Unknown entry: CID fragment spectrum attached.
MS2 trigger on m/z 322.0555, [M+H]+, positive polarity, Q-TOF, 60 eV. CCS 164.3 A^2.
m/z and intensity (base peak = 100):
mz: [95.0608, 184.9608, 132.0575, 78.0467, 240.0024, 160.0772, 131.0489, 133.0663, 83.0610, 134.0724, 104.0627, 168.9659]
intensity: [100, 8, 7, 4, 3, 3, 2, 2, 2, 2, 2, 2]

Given [M+H]+, one obtains M = 322.0555 - 1.0073 = 321.0482 Da.
Elemental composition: C14H16BrN3O, +1.7 ppm, RDBE 8.
Candidate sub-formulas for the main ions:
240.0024 C10H11BrNO+, loss of C4H6N2
184.9608 C7H6BrO+, loss of C7H11N3
132.0575 C7H6N3+, loss of C7H11BrO
95.0608 C5H7N2+, loss of C9H10BrNO
78.0467 C6H6+, loss of C8H11BrN3O
Match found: C14H16BrN3O / Cn1ccnc1CN1CCOc2ccc(Br)cc2C1
